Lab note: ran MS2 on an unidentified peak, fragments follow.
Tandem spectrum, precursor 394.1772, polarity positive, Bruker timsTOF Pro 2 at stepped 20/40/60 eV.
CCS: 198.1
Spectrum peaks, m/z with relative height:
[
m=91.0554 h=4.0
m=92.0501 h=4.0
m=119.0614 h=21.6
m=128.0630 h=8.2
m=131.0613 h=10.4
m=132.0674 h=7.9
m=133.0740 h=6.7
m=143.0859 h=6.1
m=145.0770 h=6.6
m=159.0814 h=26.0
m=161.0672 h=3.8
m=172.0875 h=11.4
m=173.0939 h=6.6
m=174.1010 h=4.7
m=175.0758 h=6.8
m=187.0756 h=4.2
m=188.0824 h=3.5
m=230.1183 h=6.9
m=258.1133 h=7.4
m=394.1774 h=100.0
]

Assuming [M+H]+, what neutral mass results? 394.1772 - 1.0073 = 393.1699 Da.
My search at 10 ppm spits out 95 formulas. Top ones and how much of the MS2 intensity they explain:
C19H24FN3O5 -0.2 ppm, 98%
C12H24FN9O3S -1.9 ppm, 100%
C22H23N3O4 +2.7 ppm, 98%
C13H28N7O3PS -3.2 ppm, 100%
C12H21F2N9O4 +3.7 ppm, 100%
Tied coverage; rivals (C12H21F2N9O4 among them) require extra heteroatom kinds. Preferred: C22H23N3O4, +2.7 ppm, RDBE 13.
Explaining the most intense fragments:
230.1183 C14H16NO2+, loss of C8H8N2O2
175.0758 C11H11O2+, loss of C11H13N3O2
172.0875 C10H10N3+, loss of C12H14O4
159.0814 C11H11O+, loss of C11H13N3O3
145.0770 C9H9N2+, loss of C13H15NO4
143.0859 C11H11+, loss of C11H13N3O4
131.0613 C8H7N2+, loss of C14H17NO4
128.0630 C10H8+, loss of C12H16N3O4
119.0614 C7H7N2+, loss of C15H17NO4
Interpreted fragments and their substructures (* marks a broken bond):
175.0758 *c1cc(=O)oc2cc(CC)ccc12
With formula C22H23N3O4, the structure that explains the spectrum is CCc1ccc2c(CN3CCN(c4ccccc4[N+](=O)[O-])CC3)cc(=O)oc2c1.
